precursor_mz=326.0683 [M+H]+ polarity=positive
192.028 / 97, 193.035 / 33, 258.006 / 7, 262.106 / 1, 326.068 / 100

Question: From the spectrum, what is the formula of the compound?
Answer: C15H16FNO2S2
Question: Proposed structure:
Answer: c1ccc(-c2nc(CS(=O)(=O)C3CCCC3)cs2)c(F)c1
Question: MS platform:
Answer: Bruker timsTOF Pro 2
Question: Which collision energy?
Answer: 20 eV
Question: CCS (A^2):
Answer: 170.4
